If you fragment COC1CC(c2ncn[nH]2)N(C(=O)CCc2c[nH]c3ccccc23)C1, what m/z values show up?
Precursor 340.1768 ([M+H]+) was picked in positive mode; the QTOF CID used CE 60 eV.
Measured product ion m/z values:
130.066(999)(C9H8N+) 120.057(182)(C6H6N3+) 70.041(85)(C2H4N3+) 100.077(66)(C5H10NO+) 103.055(62) 68.051(44)(C4H6N+) 77.040(36)(C6H5+) 137.083(30)(C6H9N4+)
Collision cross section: 172.9
